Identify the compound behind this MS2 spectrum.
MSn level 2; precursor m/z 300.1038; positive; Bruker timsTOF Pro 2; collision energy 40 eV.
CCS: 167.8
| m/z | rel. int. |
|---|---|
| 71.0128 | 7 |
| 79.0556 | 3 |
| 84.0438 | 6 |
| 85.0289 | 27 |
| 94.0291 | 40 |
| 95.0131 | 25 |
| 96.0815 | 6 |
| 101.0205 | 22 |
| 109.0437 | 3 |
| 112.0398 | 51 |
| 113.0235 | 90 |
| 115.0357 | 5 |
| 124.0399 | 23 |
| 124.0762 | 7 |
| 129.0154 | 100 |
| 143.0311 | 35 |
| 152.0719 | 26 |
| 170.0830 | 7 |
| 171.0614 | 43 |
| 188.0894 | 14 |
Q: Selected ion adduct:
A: [M+H]+
Q: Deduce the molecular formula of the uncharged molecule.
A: C14H15F2NO4
Q: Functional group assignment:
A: carboxylic acid; amide; benzene ring; aryl fluoride
Q: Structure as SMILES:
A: c1(OCC(C)NC(=O)C2CC2C(=O)O)ccc(F)cc1F
